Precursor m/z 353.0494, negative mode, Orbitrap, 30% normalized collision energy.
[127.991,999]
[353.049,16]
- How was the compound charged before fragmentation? [M-H]-
- Which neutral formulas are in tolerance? C10H13F6N2O3P (-0.3 ppm), C19H14O5S (+1.4 ppm), C22H11ClN2O (+1.9 ppm), C14H15ClN4O3S (+3.8 ppm); 73 CHNOPSFCl formulas within 5 ppm
- Formula: C14H15ClN4O3S
- Which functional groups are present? amide; sulfonamide; pyridine; pyrazole; aryl chloride
- What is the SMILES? C1(C)CCn2ncc(C(=O)NS(=O)(=O)c3ccc(Cl)cn3)c2C1
